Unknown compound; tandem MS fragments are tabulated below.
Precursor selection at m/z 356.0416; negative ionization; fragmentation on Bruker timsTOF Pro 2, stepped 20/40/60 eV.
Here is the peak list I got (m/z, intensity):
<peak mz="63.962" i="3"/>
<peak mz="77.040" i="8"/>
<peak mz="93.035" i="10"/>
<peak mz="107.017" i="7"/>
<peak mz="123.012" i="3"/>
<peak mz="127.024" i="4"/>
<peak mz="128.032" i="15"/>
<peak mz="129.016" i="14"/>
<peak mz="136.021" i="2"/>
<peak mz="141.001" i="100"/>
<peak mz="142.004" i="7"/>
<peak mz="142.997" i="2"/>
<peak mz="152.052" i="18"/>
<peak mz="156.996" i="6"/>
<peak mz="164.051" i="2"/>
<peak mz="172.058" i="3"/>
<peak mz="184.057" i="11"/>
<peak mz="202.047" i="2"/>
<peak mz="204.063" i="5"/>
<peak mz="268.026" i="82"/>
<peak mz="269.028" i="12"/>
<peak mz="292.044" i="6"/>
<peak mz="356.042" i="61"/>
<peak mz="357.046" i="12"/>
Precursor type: [M-H]-. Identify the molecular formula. C15H13F2NO5S. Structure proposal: O=C(O)c1cccc(S(=O)(=O)N(CCO)c2ccc(F)cc2F)c1. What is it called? 3-[(2,4-difluorophenyl)(2-hydroxyethyl)sulfamoyl]benzoic acid.
